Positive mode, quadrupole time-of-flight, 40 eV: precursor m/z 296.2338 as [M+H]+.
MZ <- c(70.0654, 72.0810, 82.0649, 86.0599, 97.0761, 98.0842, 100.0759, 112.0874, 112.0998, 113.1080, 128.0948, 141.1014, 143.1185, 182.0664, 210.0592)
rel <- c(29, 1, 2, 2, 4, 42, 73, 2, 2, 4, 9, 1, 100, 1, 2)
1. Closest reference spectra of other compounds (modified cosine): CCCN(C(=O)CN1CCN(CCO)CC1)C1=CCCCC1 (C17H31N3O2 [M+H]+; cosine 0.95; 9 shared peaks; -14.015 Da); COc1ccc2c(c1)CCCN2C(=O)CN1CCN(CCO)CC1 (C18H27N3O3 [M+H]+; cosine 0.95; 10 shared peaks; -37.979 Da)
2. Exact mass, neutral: 295.2260
3. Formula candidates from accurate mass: C9H29N9S (-0.5 ppm), C16H29N3O2 (+1.9 ppm), C13H30FN3O3 (-2.0 ppm), C11H30ClN7 (+4.7 ppm), C9H26FN9O (+7.1 ppm)
4. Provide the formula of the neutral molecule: C16H29N3O2
5. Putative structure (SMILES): CCN(C(=O)CN1CCN(CCO)CC1)C1=CCCCC1
6. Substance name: N-(cyclohex-1-en-1-yl)-N-ethyl-2-[4-(2-hydroxyethyl)piperazin-1-yl]acetamide
